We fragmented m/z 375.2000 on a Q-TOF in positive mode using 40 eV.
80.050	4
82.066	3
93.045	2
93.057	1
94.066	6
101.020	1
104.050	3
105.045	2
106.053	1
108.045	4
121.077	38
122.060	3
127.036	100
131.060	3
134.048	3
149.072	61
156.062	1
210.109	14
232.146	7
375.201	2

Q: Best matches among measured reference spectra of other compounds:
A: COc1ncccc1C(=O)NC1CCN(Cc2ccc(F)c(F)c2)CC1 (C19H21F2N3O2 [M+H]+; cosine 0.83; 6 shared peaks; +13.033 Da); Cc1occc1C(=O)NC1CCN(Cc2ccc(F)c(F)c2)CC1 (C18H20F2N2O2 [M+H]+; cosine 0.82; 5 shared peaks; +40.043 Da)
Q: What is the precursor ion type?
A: [M+H]+
Q: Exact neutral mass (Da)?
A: 374.1918
Q: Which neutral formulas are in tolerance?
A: C13H31ClN4O6 (-1.3 ppm), C20H24F2N4O (+2.4 ppm), C14H26F4N4O3 (-3.7 ppm), C15H33ClFN2O3P (+6.9 ppm); 65 CHNOPSFCl formulas within 10 ppm
Q: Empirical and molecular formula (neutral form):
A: C20H24F2N4O
Q: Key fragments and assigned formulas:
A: 149.072 C8H9N2O+, 127.036 C7H5F2+, 121.077 C7H9N2+
Q: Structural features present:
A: amide; tertiary amine; benzene ring; piperidine; pyrazole; aryl fluoride
Q: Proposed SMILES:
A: Cn1cc(C2CC2C(=O)NC2CCN(Cc3ccc(F)c(F)c3)CC2)cn1
